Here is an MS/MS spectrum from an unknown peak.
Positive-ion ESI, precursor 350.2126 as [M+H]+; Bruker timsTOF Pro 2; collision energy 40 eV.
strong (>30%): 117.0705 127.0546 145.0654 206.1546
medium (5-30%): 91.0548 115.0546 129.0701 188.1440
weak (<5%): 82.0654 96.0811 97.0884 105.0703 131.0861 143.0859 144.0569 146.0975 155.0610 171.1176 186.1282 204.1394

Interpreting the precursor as [M+H]+ gives M = 350.2126 - 1.0073, i.e. 349.2053 Da.
Considering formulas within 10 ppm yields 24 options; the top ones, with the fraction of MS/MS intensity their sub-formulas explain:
C20H28FNO3 0.0 ppm, 98%
C23H27NO2 +3.3 ppm, 98%
C18H28ClN5 +5.7 ppm, 98%
C20H31NO2S -6.4 ppm, 98%
C16H24FN7O +7.7 ppm, 100%
Tie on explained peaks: C23H27NO2 vs C16H24FN7O. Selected C23H27NO2 at +3.3 ppm, RDBE 11.
Product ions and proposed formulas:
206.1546 C13H20NO+, loss of C10H8O
188.1440 C13H18N+, loss of C10H10O2
145.0654 C10H9O+, loss of C13H19NO
143.0859 C11H11+, loss of C12H17NO2
129.0701 C10H9+, loss of C13H19NO2
127.0546 C10H7+, loss of C13H21NO2
117.0705 C9H9+, loss of C14H19NO2
115.0546 C9H7+, loss of C14H21NO2
91.0548 C7H7+, loss of C16H21NO2; benzyl/tropylium
Record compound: {4-benzyl-1-[(1S,2S)-2-phenylcyclopropanecarbonyl]piperidin-4-yl}methanol [C23H27NO2] O=C(C1CC1c1ccccc1)N1CCC(CO)(Cc2ccccc2)CC1
No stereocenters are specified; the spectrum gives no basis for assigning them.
